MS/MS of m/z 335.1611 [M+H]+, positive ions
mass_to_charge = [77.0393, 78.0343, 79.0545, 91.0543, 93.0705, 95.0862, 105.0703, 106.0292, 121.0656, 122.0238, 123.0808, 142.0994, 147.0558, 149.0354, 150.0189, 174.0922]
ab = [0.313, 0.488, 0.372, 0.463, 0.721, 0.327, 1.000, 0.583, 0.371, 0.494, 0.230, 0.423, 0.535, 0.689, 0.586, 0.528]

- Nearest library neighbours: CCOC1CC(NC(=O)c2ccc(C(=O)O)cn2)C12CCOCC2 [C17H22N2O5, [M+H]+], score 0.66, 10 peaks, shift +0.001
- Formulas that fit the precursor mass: C10H22N8O3S (+0.8 ppm), C8H24F2N8S2 (+1.4 ppm), C17H22N2O5 (+2.8 ppm); 46 CHNOPSFCl formulas within 10 ppm
- Predicted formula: C17H22N2O5
- Seeing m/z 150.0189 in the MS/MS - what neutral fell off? C10H19NO2
- What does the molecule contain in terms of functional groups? carboxylic acid; amide; pyridine
- Which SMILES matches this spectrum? CCOC1CC(NC(=O)c2ccnc(C(=O)O)c2)C12CCOCC2
- Common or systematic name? 4-{[(1R,3R)-3-ethoxy-7-oxaspiro[3.5]nonan-1-yl]carbamoyl}pyridine-2-carboxylic acid
- Instrument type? Bruker timsTOF Pro 2
- CE: 40 eV
- Collision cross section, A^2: 186.8
